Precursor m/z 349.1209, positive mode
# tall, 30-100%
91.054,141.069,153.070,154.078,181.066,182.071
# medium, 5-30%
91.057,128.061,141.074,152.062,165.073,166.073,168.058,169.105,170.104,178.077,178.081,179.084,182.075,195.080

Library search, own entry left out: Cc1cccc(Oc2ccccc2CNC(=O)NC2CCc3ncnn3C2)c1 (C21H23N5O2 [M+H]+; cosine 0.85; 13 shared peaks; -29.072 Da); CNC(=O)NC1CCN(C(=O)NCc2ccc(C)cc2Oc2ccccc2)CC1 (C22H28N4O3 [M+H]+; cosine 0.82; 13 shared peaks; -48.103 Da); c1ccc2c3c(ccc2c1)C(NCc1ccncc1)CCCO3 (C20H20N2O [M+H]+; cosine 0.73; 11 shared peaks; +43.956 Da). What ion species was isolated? [M+H]+. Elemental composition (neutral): C17H20N2O4S. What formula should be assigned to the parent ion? C17H21N2O4S+. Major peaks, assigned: 181.066 C13H9O+, 168.058 C12H8O+, 154.078 C12H10+, 153.070 C12H9+, 91.054 C7H7+. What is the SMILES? Cc1ccccc1Oc1ccccc1CNC(=O)CNS(C)(=O)=O. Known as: 2-methanesulfonamido-N-{[2-(2-methylphenoxy)phenyl]methyl}acetamide. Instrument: Bruker timsTOF Pro 2. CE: 60 eV. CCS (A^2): 258.0.
